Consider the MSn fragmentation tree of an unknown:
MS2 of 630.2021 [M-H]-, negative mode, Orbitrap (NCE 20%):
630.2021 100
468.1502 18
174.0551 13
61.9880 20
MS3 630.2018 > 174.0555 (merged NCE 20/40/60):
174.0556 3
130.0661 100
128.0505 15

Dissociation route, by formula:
C27H36NO16- -(C17H28O14)-> C10H8NO2-
- Neutral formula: C27H37NO16
- What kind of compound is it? Organoheterocyclic compounds > Indoles and derivatives > Indolyl carboxylic acids and derivatives
- Structure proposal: O=C(O)Cc1cn(C2OCC(OC3OC(CO)C(O)C(O)C3O)C(O)C2OC2OC(CO)C(O)C(O)C2O)c2ccccc12
